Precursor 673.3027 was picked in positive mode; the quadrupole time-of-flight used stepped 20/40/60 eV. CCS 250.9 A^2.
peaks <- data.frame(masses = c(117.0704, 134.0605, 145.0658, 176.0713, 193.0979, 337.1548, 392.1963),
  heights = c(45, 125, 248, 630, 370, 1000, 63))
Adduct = [2M+H]+
Formula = C20H20N2O3
Smiles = CC(=O)NCc1ccc(C(=O)NCCc2cc3ccccc3o2)cc1
